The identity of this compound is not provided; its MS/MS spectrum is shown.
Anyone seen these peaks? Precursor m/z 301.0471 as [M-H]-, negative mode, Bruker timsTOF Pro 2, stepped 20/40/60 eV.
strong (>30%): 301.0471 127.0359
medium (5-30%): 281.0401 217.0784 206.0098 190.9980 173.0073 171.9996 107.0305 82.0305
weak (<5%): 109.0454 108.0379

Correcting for [M-H]-, the parent compound comes out at 301.0471 + 1.0073 = 302.0544 Da.
Formula: C12H12F2N2O3S, +2.3 ppm, RDBE 7 (one of 66 candidates at 10 ppm).
Fragment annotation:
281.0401 C12H10FN2O3S-, loss of hydrogen fluoride (FH)
206.0098 C7H6F2NO2S-, loss of C5H5NO
190.9980 C7H5F2O2S-, loss of C5H6N2O
173.0073 C7H6FO2S-, loss of C5H5FN2O
171.9996 C7H5FO2S-, loss of C5H6FN2O
127.0359 C7H5F2-, loss of C5H6N2O3S
107.0305 C7H4F-, loss of C5H7FN2O3S
The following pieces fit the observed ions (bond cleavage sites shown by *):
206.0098 *NS(=O)(=O)c1cc(F)c(C)cc1F
190.9980 *S(=O)(=O)c1cc(F)c(C)cc1F
127.0359 *c1cc(F)c(C)cc1F
It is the C12H12F2N2O3S compound drawn as Cc1cc(F)c(S(=O)(=O)NCc2ocnc2C)cc1F.
